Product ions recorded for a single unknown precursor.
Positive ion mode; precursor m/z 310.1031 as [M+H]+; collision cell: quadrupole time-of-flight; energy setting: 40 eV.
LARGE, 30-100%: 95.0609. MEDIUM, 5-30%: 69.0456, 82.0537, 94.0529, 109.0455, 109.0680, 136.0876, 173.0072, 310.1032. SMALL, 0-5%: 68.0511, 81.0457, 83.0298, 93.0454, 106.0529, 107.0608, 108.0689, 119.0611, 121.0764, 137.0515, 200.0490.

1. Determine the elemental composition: C14H16FN3O2S
2. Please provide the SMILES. Cc1cc(S(=O)(=O)N2CCC(c3ncc[nH]3)C2)ccc1F
